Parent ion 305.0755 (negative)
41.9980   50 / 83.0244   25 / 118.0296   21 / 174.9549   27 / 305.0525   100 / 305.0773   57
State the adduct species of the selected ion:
[M-H]-
Enter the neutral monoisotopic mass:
306.0827
Candidate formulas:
C18H14N2OS (+0.3 ppm), C10H18N4O3S2 (+2.4 ppm), C7H14ClF3N6O2 (+2.9 ppm), C9H14F4N2O5 (-3.6 ppm), C12H17Cl2FN4 (+4.4 ppm); 26 CHNOPSFCl formulas within 5 ppm
Predicted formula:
C18H14N2OS
Exercise: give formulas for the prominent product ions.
41.9980 CNO-
What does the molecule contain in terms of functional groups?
amide; benzene ring; thiazole
Canonical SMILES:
CC(=O)Nc1nc(-c2ccc3c(c2)Cc2ccccc2-3)cs1
MS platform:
Orbitrap ID-X
Collision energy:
stepped or merged NCE 20/45/60
